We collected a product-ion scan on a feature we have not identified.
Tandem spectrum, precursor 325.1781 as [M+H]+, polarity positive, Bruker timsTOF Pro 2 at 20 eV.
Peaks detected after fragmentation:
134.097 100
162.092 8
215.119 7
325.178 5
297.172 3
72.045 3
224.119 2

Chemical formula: C17H20N6O
Putative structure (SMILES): Cc1cnn(Cc2cn(C(C(=O)N(C)C)c3ccccc3)nn2)c1
Common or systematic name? N,N-dimethyl-2-{4-[(4-methyl-1H-pyrazol-1-yl)methyl]-1H-1,2,3-triazol-1-yl}-2-phenylacetamide
